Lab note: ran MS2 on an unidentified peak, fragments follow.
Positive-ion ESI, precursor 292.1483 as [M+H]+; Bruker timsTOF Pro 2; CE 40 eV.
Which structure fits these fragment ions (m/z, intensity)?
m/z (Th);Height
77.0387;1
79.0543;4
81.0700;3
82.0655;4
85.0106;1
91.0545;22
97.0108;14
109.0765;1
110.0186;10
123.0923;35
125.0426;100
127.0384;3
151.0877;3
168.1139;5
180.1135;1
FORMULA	C15H21N3OS
NAME	N-[(5-ethylthiophen-2-yl)methyl]-2-(1,3,5-trimethyl-1H-pyrazol-4-yl)acetamide
SMILES	CCc1ccc(CNC(=O)Cc2c(C)nn(C)c2C)s1
